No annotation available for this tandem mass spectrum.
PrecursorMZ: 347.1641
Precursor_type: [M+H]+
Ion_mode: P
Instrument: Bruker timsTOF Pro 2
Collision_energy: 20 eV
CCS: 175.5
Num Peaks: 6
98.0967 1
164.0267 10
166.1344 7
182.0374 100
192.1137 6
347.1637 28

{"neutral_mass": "346.1560", "precursor_ion": "C18H24ClN4O+", "fragments": "182.0374 C9H9ClNO+, 166.1344 C9H16N3+, 164.0267 C9H7ClN+", "formula": "C18H23ClN4O", "rdbe": "9", "groups": "amide, aniline nitrogen, benzene ring, piperidine, pyrazole, aryl chloride", "name": "4-chloro-N-ethyl-2-{4-[(1H-pyrazol-1-yl)methyl]piperidine-1-carbonyl}aniline", "smiles": "CCNc1ccc(Cl)cc1C(=O)N1CCC(Cn2cccn2)CC1"}
